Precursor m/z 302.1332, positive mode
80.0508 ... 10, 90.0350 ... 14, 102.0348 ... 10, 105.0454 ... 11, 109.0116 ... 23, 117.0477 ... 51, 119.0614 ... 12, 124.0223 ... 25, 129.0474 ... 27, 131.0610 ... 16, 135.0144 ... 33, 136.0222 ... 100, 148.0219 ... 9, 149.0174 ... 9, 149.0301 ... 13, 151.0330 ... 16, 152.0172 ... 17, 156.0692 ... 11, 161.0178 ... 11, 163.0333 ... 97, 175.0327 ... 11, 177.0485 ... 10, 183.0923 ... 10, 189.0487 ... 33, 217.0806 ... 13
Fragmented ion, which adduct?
[M+H]+
Formulas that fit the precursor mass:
C11H14F3N7 (-1.2 ppm), C15H24ClNOS (-2.6 ppm), C10H18F3N3O4 (+3.3 ppm), C16H19N3OS (+3.5 ppm), C13H23N3OS2 (-7.7 ppm); 31 CHNOPSFCl formulas within 10 ppm
Elemental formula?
C16H19N3OS
Annotate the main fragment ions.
189.0487 C10H9N2S+; 163.0333 C8H7N2S+; 136.0222 C7H6NS+
Identify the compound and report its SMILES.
n1sc(N2CCCC(C(=O)NC3CC3)C2)c2ccccc12
Instrument:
Bruker timsTOF Pro 2
CE:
60 eV
CCS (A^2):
168.9
